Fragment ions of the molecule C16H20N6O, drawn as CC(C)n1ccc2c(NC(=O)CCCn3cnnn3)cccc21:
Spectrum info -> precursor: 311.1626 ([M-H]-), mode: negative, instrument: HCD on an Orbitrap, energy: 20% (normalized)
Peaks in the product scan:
high: m/z 69.0200 / 109.0401
mid: m/z 173.1075 / 283.1556
low: m/z 41.0140 / 311.1643
